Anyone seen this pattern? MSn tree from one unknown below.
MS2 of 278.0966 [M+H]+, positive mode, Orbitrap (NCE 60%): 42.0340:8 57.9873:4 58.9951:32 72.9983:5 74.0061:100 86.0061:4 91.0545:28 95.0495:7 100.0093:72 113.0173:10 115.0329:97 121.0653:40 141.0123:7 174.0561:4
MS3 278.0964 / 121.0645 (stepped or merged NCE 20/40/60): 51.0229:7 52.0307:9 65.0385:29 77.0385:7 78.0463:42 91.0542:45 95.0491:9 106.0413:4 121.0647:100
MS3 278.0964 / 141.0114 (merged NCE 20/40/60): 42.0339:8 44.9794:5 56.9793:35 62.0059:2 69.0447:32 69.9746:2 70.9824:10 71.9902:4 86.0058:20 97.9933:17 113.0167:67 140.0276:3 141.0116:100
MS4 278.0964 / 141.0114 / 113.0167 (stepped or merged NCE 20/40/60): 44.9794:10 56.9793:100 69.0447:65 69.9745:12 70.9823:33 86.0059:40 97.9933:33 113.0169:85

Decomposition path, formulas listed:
C13H16N3O2S+, minus C5H7N3OS gives C8H9O+
C13H16N3O2S+, minus C8H11NO gives C5H5N2OS+, minus CO gives C4H5N2S+
Q: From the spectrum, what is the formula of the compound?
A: C13H15N3O2S
Q: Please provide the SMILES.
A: CNc1ncc(C(=O)NCc2cccc(OC)c2)s1
